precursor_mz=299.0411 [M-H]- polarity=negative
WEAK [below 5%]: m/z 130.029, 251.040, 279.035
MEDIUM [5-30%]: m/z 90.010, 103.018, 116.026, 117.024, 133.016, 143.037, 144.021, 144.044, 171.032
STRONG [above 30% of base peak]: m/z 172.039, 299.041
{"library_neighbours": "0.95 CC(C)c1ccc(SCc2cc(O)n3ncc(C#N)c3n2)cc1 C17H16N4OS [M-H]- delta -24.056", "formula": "C14H9FN4OS", "smiles": "N#Cc1cnn2c(O)cc(CSc3ccccc3F)nc12", "instrument": "Bruker timsTOF Pro 2", "collision_energy": "stepped 20/40/60 eV", "ccs": "163.6"}
